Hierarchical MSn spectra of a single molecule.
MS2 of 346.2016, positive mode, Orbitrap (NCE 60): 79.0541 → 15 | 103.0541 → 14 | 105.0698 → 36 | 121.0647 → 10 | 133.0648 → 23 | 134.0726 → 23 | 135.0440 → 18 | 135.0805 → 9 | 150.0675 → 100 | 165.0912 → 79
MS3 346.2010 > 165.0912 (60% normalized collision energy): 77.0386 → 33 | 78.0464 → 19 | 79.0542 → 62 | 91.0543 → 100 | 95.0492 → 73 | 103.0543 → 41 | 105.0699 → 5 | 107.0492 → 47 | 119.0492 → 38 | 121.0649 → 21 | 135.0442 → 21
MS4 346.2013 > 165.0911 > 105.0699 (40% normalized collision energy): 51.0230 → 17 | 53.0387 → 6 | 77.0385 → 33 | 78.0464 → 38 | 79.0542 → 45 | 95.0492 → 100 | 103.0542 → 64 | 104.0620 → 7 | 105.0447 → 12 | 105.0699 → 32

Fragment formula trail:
C20H28NO4+ -(C10H15NO2)-> C10H13O2+ -(C2H4O2)-> C8H9+
Question: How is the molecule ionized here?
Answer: [M+H]+
Question: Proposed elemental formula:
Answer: C20H27NO4
Question: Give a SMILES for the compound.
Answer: COc1ccc(CCNCC(O)COc2cccc(C)c2)cc1OC
Question: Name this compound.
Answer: Bevantolol
